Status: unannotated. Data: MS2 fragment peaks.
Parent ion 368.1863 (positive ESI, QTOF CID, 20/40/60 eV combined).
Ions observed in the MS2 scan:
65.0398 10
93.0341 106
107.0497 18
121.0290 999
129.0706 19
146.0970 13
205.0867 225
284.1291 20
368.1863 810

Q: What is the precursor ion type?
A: [M+H]+
Q: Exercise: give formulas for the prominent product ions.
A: 205.0867 C12H13O3+, 121.0290 C7H5O2+, 93.0341 C6H5O+
Q: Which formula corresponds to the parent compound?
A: C22H25NO4
Q: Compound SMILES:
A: O=C(c1ccc(OC2CCOCC2)cc1)N1CC(O)CC1c1ccccc1
